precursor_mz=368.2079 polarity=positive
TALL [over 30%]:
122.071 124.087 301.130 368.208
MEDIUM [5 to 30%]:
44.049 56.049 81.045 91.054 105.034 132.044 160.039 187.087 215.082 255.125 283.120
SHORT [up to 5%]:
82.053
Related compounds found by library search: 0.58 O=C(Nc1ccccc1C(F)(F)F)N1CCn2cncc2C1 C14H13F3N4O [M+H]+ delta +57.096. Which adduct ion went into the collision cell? [M+H]+. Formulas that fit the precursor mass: C20H25N5O2 (-0.5 ppm), C15H28F3N5S (-3.1 ppm), C14H31Cl2N7 (-3.2 ppm); 17 CHNOPSFCl formulas within 5 ppm. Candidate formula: C20H25N5O2. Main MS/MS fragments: 283.120 C15H15N4O2+, 215.082 C12H11N2O2+, 187.087 C11H11N2O+, 160.039 C9H6NO2+, 124.087 C6H10N3+, 122.071 C6H8N3+, 81.045 C4H5N2+, 44.049 C2H6N+. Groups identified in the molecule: amide, urea, benzene ring, piperidine, imidazole. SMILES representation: O=C(NCc1ccc(C(=O)N2CCCCC2)cc1)N1CCn2cncc2C1. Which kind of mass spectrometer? Orbitrap ID-X. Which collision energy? merged NCE 20/45/60.
